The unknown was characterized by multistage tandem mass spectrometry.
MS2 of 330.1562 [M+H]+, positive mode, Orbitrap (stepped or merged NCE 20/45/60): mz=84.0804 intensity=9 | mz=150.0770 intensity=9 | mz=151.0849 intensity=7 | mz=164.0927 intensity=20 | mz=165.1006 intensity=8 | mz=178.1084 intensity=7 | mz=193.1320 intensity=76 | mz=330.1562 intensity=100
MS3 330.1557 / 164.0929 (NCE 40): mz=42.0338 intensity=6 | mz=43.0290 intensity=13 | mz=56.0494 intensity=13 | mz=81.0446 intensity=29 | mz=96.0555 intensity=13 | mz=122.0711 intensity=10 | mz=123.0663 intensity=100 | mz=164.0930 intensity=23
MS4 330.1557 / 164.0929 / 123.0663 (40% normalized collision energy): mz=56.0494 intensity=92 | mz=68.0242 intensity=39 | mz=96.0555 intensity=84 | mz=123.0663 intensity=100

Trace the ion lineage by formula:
C16H20N5O3+, minus C9H10O3 gives C7H10N5+, minus C2H3N gives C5H7N4+
{"formula": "C16H19N5O3", "smiles": "Nc1nc(COc2ccc3c(c2)OCO3)nc(N2CCCCC2)n1"}
